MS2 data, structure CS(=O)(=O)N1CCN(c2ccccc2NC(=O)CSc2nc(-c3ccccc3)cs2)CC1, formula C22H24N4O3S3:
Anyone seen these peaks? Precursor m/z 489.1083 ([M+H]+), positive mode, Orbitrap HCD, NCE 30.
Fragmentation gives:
**high (>30%)** 234.0043 [C11H8NOS2+], 296.1066 [C13H18N3O3S+]
**mid (5-30%)** 206.0094 [C10H8NS2+], 256.1115 [C11H18N3O2S+], 489.1084 [C22H25N4O3S3+]
